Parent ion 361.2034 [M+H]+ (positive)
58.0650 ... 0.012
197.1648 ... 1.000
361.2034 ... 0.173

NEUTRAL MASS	360.1962
FORMULA	C19H25FN4O2
FRAGMENTS	197.1648 C11H21N2O+
GROUPS	amide, tertiary amine, benzene ring, piperidine, aryl fluoride
SMILES	CC(C)C(=O)NCC1CCCN(Cc2nc(-c3ccc(F)cc3)no2)C1
INSTRUMENT	Orbitrap ID-X
COLLISION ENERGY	NCE 20
